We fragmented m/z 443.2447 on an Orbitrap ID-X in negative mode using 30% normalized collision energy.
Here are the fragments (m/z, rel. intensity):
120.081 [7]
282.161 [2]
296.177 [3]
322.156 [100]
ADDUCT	[M-H]-
NEUTRAL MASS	444.2525
PRECURSOR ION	C27H31N4O2-
FRAGMENTS	322.156 C19H20N3O2-, 296.177 C18H22N3O-, 120.081 C8H10N-
FORMULA	C27H32N4O2
SMILES	Cc1ccc(NC(=O)Cn2c(C(C)C)nc3c(c2=O)CN(Cc2ccccc2)CC3)cc1C
